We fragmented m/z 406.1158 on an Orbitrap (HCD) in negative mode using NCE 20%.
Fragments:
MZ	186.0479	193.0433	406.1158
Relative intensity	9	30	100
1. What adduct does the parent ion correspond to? [M-H]-
2. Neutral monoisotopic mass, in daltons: 407.1228
3. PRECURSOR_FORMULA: C18H18F2N5O2S-
4. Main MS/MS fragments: 193.0433 C9H9N2OS-
5. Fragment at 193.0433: C9H9N2OS-
6. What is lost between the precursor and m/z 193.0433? C9H9F2N3O
7. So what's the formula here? C18H19F2N5O2S
8. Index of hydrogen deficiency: 11
9. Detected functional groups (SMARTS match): benzene ring, piperazine, thiazole, pyrimidine
10. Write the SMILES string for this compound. CCOc1cccc2sc(N3CCN(c4nc(C(F)F)cc(=O)[nH]4)CC3)nc12
